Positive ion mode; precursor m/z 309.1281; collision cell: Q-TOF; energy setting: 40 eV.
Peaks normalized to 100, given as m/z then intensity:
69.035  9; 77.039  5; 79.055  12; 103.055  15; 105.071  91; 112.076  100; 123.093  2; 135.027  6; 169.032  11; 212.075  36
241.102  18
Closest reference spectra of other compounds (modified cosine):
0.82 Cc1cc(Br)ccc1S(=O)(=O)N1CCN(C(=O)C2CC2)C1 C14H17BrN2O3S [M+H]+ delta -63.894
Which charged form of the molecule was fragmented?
[M+H]+
Anyone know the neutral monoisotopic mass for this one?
308.1195
Formula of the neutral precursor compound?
C15H20N2O3S
Total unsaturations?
7
Which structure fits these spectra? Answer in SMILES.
C(C)c1ccccc1S(=O)(=O)N1CCN(C(=O)C2CC2)C1
